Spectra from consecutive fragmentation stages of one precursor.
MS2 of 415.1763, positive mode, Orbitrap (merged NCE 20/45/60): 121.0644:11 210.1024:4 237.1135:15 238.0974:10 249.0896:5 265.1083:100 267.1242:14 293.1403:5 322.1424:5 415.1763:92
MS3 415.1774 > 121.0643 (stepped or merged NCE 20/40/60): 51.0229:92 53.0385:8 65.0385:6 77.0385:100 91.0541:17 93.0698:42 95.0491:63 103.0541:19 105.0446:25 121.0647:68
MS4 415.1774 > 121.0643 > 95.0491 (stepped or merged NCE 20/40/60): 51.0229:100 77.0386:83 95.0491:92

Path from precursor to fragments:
C24H23N4O3+ -(C16H14N4O2)-> C8H9O+ -(C2H2)-> C6H7O+
{"adduct": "[M+H]+", "formula": "C24H22N4O3", "smiles": "CC(Oc1ccccc1)C(=O)N1CCc2c(nc3cc(-c4ccccc4)[nH]n3c2=O)C1"}
